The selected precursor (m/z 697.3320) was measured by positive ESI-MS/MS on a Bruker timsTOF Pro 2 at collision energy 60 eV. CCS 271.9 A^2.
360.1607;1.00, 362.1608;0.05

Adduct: [2M+Na]+
Formula: C18H27NO3S
Precursor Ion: C36H54N2NaO6S2+
Rdbe: 6
